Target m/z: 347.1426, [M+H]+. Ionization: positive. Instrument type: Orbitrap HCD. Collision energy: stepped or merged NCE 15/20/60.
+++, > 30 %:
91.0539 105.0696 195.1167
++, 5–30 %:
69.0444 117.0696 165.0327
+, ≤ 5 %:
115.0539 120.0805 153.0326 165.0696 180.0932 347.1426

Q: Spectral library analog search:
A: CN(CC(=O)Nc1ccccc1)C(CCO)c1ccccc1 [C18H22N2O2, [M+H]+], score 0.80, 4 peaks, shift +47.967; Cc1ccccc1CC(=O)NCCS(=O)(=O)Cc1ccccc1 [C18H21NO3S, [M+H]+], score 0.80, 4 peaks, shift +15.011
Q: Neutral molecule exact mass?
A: 346.1351
Q: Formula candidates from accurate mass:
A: C18H22N2O3S (+0.6 ppm), C18H19F5O (-0.8 ppm), C13H17F3N6O2 (-3.4 ppm), C15H20F6O2 (-4.1 ppm), C14H21F2N4O2P (-4.9 ppm); 41 CHNOPSFCl formulas within 5 ppm
Q: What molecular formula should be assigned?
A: C18H22N2O3S
Q: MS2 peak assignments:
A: 165.0327 C4H9N2O3S+, 105.0696 C8H9+, 91.0539 C7H7+
Q: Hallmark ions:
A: 91.0539 = benzyl/tropylium
Q: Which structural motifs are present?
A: amide, sulfonamide, benzene ring
Q: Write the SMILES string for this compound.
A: C(C(=O)NCc1ccc(C)cc1)N(Cc1ccccc1)S(C)(=O)=O
